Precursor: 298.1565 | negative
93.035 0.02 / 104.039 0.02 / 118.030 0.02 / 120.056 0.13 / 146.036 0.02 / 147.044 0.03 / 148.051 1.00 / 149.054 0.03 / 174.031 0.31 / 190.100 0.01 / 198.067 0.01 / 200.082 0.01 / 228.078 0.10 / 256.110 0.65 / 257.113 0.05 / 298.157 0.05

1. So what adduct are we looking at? [M-H]-
2. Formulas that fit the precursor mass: C17H21N3O2 (+1.3 ppm), C15H26NO3P (-4.2 ppm), C12H27FNO4P (-8.0 ppm), C11H26ClN3O4 (+8.7 ppm), C14H25N3O2S (-9.9 ppm); 23 CHNOPSFCl formulas within 10 ppm
3. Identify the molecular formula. C17H21N3O2
4. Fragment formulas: 256.110 C14H14N3O2-; 228.078 C12H10N3O2-; 174.031 C8H4N3O2-; 148.051 C7H6N3O-; 120.056 C6H6N3-
5. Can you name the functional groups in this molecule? amide; furan; pyrazole
6. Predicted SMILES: CC(C)n1nc(-c2ccco2)cc1NC(=O)C1CC12CCC2
7. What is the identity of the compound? N-[3-(furan-2-yl)-1-(propan-2-yl)-1H-pyrazol-5-yl]spiro[2.3]hexane-1-carboxamide
8. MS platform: Bruker timsTOF Pro 2
9. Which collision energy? 40 eV
10. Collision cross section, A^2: 181.9
